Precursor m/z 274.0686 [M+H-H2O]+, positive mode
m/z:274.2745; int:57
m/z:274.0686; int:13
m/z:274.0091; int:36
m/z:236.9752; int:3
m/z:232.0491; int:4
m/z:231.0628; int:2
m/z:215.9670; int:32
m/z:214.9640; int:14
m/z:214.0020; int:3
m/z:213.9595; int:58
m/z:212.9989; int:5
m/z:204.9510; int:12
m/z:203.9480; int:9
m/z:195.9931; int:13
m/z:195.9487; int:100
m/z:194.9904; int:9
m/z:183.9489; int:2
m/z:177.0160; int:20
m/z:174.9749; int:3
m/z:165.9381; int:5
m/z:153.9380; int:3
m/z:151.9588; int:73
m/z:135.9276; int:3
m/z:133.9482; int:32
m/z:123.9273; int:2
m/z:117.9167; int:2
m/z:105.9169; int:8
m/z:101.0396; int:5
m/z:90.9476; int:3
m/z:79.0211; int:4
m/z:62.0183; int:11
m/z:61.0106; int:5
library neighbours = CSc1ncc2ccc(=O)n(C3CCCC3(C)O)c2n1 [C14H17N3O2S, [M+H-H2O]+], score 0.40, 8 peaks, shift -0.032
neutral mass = 291.0718
formula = C12H12F3NO4
instrument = Orbitrap ID-X
collision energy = NCE 20
